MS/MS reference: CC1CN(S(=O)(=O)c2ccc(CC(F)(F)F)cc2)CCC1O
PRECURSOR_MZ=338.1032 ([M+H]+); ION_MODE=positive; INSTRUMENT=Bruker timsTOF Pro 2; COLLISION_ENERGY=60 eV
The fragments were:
    82.065: 0.13
    83.029: 0.04
    96.082: 0.03
    99.023: 0.03
    109.045: 1.00
    119.029: 0.15
    139.036: 0.16
    147.035: 0.03
    159.041: 0.09
Ion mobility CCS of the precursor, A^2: 170.7
